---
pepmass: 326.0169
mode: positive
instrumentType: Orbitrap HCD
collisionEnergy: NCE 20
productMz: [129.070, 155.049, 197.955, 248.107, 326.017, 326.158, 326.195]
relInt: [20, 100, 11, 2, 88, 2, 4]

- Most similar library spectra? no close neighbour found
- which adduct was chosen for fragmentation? [M+H]+
- Candidate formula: C17H12BrNO
- Fragment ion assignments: 197.955 C7H5BrNO+, 155.049 C11H7O+, 129.070 C10H9+
- Please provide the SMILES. O=C(Nc1ccccc1Br)c1cccc2ccccc12
